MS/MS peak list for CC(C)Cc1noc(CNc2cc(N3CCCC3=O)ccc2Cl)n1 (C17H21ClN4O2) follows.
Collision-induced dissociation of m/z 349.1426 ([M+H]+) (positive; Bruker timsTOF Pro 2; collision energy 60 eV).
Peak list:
-----
131.061[8%] = C8H7N2+
132.069[15%] = C8H8N2+
133.077[38%]
138.012[8%] = C7H5ClN+
140.027[100%] = C7H7ClN+
145.076[10%] = C9H9N2+
146.084[12%] = C9H10N2+
153.022[12%] = C7H6ClN2+
154.030[8%] = C10H4NO+
155.037[15%] = C7H8ClN2+
159.092[31%] = C10H11N2+
160.077[14%] = C10H10NO+
160.100[14%] = C10H12N2+
167.037[15%] = C8H8ClN2+
179.037[12%] = C9H8ClN2+
187.087[31%] = C11H11N2O+
188.094[16%]
194.037[7%] = C10H9ClNO+
195.045[14%]
223.063[61%] = C11H12ClN2O+
-----
